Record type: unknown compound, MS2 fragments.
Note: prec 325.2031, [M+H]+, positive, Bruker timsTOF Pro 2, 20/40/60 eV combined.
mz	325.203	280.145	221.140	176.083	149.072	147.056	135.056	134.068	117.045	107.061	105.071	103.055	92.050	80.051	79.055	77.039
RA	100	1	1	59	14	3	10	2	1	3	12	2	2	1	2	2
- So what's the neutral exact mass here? 324.1950
- Which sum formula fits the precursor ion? C19H25N4O+
- Peak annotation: 176.083 C9H10N3O+, 149.072 C8H9N2O+, 105.071 C8H9+
- Can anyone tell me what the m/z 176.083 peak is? C9H10N3O+
- Anyone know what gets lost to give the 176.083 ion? C10H15N
- Which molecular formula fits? C19H24N4O
- What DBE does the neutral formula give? 10
- Detected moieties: tertiary amine, benzene ring, furan, pyrimidine
- Output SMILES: CCN(CCc1ccccc1)Cc1nc(N)c2c(C)c(C)oc2n1
